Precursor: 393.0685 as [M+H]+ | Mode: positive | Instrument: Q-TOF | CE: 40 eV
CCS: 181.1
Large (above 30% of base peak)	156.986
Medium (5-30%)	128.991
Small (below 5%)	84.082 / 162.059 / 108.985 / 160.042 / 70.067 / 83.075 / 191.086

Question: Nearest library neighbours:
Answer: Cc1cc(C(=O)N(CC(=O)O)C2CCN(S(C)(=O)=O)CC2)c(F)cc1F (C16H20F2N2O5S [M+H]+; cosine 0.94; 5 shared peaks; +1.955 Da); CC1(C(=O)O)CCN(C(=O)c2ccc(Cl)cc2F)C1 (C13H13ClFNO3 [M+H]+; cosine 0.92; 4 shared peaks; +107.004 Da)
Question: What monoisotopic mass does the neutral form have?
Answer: 392.0609
Question: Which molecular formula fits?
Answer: C15H18ClFN2O5S
Question: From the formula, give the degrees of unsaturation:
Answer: 7
Question: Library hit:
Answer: 2-[1-(2-chloro-4-fluorophenyl)-N-(1-methanesulfonylpiperidin-4-yl)formamido]acetic acid
Question: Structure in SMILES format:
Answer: CS(=O)(=O)N1CCC(N(CC(=O)O)C(=O)c2ccc(F)cc2Cl)CC1
